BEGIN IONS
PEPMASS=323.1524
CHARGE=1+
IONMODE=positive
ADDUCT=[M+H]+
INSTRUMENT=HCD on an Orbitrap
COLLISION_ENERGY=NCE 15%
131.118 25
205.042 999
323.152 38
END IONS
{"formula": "C17H23ClN2O2", "fragments": "205.042 C12H10ClO+", "smiles": "Cc1c(Cl)cccc1-c1ccc(CNCCNCC(C)O)o1"}
